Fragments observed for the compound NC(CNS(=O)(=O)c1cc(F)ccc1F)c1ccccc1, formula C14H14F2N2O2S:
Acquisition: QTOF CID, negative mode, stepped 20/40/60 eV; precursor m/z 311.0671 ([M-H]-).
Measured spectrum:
mass|Abund %|Ion
93.0145|26|C6H2F-
95.0300|3|C6H4F-
113.0200|58|C6H3F2-
158.9916|9|C6H4FO2S-
176.9827|29|C6H3F2O2S-
191.9935|4|C6H4F2NO2S-
291.0635|2|C14H12FN2O2S-
311.0673|100|C14H13F2N2O2S-
